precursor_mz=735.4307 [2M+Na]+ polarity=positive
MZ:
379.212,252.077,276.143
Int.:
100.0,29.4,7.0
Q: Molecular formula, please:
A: C20H28N4O2
Q: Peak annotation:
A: 379.212 C20H28N4NaO2+; 252.077 C14H10N3O2+
Q: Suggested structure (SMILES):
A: COc1ccc(-n2ccc(CNC(=O)N(C)C3CCC(C)CC3)n2)cc1
Q: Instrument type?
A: Bruker timsTOF Pro 2
Q: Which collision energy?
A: 60 eV
Q: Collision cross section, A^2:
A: 262.2
